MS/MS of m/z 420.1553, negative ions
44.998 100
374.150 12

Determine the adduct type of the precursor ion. [M+HCOO]-. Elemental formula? C17H21F4N3O2. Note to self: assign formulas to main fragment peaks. 374.150 C17H20F4N3O2-. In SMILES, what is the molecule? CC(=O)NCC1CCN(C(=O)NCc2ccc(F)cc2C(F)(F)F)CC1. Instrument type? Orbitrap ID-X. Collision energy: 20% (normalized).
